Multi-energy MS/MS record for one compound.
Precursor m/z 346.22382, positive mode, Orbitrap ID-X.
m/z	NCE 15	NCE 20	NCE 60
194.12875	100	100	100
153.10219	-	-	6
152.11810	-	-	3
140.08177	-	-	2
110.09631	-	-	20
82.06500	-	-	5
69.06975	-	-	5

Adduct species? [M+H]+. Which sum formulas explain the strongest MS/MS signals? 194.12875 C10H16N3O+; 110.09631 C7H12N+. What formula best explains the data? C18H27N5O2. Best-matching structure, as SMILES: c1cc(C(C)(C)C)nnc1OCC1CCN(Cc2noc(C)n2)CC1.
